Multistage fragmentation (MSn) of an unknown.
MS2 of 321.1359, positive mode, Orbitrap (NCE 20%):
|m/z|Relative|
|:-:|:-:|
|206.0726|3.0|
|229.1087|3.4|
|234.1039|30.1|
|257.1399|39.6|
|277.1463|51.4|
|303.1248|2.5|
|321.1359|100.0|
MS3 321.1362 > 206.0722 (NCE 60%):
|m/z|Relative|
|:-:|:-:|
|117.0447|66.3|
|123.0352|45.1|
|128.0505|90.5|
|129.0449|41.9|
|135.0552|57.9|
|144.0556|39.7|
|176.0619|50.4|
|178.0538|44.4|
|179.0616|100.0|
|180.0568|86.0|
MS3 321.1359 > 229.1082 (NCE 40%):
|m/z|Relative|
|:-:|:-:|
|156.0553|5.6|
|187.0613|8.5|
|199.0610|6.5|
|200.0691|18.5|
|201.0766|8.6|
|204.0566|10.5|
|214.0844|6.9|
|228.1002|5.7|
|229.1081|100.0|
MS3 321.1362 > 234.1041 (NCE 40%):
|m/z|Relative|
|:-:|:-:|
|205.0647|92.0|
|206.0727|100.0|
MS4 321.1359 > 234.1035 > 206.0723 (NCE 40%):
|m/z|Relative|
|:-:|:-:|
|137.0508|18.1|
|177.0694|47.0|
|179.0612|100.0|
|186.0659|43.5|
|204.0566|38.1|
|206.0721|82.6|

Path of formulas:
C15H18FN4O3+ -(C5H9NO2)-> C10H9FN3O+
C15H18FN4O3+ -(C3H5FO2)-> C12H13N4O+
C15H18FN4O3+ -(C3H5NO2)-> C12H13FN3O+ -(C2H4)-> C10H9FN3O+
Question: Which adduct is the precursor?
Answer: [M+H]+
Question: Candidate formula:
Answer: C15H17FN4O3
Question: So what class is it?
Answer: Diazanaphthalenes / Naphthyridines
Question: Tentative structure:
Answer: CCn1cc(C(=O)O)c(=O)c2cc(F)c(N3CCNCC3)nc21
Question: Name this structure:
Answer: enoxacin
